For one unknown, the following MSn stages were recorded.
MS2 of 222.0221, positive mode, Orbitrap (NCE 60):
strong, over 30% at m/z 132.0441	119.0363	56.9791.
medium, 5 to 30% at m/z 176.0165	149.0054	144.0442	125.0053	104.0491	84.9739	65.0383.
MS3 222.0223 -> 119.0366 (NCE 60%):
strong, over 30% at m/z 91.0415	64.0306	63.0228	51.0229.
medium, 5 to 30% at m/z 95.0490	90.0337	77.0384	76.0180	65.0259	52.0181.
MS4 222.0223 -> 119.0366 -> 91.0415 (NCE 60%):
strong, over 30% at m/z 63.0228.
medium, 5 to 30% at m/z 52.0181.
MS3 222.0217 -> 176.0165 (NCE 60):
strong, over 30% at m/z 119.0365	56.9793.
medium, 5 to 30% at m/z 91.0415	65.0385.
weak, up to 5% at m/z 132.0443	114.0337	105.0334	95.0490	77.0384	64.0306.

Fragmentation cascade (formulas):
C10H8NO3S+ -(CH2O2)-> C9H6NOS+
What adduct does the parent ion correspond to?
[M+H]+
Molecular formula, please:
C10H7NO3S
Record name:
2-(4-hydroxyphenyl)-1,3-thiazole-4-carboxylic acid
Report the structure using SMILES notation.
OC(=O)c1csc(-c2ccc(O)cc2)n1
